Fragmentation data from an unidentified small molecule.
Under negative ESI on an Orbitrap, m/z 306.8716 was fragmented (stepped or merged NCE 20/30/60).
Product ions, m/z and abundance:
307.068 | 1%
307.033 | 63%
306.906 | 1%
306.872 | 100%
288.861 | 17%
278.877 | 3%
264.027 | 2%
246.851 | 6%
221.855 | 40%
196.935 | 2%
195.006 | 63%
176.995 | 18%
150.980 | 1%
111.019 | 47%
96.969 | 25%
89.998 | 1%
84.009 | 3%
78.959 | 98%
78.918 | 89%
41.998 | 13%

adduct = [M-H]-
formula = C7H6Br2N2O2
groups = lactam, alcohol, aryl bromide
smiles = N1CC(O)n2c(cc(Br)c2Br)C1=O
name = 6,7-dibromo-4-hydroxy-1H,2H,3H,4H-pyrrolo[1,2-a]pyrazin-1-one
